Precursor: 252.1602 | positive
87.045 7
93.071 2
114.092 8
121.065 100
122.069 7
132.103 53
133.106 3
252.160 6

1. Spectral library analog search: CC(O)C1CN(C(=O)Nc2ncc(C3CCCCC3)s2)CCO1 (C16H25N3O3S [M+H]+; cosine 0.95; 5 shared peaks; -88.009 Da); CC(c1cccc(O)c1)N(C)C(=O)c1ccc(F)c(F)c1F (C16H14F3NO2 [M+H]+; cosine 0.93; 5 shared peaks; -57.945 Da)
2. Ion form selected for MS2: [M+H]+
3. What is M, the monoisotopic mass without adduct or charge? 251.1521
4. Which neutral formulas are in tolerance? C14H21NO3 (+3.1 ppm), C9H22ClN5O (+6.5 ppm), C8H22N5O2P (+7.2 ppm); 8 CHNOPSFCl formulas within 10 ppm
5. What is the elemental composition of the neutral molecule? C14H21NO3
6. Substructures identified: carboxylic acid, phenol, tertiary amine, benzene ring
7. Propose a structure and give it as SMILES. CCN(CCCC(=O)O)C(C)c1cccc(O)c1
8. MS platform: Bruker timsTOF Pro 2
9. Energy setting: 20 eV
10. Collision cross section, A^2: 155.0
